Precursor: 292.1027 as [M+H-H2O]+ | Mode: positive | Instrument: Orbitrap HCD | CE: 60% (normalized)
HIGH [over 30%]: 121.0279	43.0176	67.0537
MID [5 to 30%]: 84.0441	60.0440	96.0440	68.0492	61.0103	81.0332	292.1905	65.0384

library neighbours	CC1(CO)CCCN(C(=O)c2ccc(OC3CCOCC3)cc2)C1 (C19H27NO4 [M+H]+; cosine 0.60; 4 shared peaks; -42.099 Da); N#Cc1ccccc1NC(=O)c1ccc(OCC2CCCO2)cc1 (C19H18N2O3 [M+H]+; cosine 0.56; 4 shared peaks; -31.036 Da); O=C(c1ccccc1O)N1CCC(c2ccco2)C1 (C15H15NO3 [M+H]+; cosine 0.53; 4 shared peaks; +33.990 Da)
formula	C11H19NO9
precursor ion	C11H18NO8+
fragments	96.0440 C5H6NO+, 84.0441 C4H6NO+, 81.0332 C5H5O+, 68.0492 C4H6N+, 60.0440 C2H6NO+, 43.0176 C2H3O+
class	Organooxygen compounds / Carbohydrates and carbohydrate conjugates
groups	carboxylic acid, amide, alcohol
smiles	CC(=O)NC1C(O)CC(O)(C(=O)O)OC1C(O)C(O)CO
name	N-acetylneuraminic acid
